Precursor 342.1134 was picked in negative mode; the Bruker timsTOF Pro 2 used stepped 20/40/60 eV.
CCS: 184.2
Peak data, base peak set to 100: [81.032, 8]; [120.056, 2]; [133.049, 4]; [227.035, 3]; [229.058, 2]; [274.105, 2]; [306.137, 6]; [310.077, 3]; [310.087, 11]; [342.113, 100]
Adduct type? [M-H]-. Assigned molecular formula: C17H18ClN5O. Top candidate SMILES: COC1CC(c2ncn[nH]2)N(Cc2ccc(Cl)c3cccnc23)C1.
